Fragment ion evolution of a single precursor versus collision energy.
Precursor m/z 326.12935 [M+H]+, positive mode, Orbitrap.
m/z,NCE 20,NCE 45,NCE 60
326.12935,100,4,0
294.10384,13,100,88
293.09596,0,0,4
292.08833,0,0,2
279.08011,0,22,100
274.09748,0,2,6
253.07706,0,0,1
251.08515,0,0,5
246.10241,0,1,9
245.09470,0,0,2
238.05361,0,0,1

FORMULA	C18H16FN3O2
SMILES	O(C)C(=O)c1cnc2nc(C)ccc2c1Nc1cc(F)ccc1C
NAME	methyl 4-[(5-fluoro-2-methylphenyl)amino]-7-methyl-1,8-naphthyridine-3-carboxylate
